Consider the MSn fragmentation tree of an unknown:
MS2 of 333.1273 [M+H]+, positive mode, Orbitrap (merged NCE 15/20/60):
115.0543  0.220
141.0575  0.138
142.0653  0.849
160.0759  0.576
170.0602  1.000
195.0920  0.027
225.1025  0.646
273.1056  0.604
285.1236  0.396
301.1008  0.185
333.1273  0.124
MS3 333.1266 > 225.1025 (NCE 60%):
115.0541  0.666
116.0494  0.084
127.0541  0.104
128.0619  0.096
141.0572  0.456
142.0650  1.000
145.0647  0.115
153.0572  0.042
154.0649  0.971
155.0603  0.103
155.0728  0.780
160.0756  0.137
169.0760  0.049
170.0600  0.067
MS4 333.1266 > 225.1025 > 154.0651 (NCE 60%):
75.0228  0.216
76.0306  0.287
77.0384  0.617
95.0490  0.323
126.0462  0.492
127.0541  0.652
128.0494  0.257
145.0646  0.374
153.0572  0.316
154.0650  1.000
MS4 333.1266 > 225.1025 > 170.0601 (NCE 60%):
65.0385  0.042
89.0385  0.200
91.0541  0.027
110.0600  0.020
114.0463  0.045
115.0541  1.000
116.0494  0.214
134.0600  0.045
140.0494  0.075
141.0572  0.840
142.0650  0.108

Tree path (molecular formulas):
C17H21N2O3S+ -(C3H8O2S)-> C14H13N2O+ -(C3H5NO)-> C11H8N+
C17H21N2O3S+ -(C3H8O2S)-> C14H13N2O+ -(C3H5N)-> C11H8NO+
1. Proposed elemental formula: C17H20N2O3S
2. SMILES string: COC(=O)C(CCSC)NC(=O)c1cccc(-n2cccc2)c1
